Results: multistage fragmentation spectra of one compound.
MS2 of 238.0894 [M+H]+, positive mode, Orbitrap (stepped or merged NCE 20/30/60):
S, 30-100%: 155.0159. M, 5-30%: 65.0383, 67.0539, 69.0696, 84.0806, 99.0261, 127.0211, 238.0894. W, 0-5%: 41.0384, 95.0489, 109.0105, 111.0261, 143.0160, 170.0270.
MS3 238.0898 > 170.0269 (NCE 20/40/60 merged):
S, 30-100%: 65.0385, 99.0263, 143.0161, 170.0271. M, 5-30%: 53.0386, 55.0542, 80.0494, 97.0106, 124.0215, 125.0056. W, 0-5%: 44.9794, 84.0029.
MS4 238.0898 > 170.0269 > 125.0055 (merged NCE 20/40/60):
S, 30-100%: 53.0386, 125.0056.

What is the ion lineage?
C12H16NO2S+ -(C5H8)-> C7H8NO2S+ -(CH3NO)-> C6H5OS+
{"formula": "C12H15NO2S", "smiles": "O=C(O)c1cc2c(s1)CN(C1CCCC1)C2", "name": "5-cyclopentyl-5,6-dihydro-4H-thieno[2,3-c]pyrrole-2-carboxylic acid"}
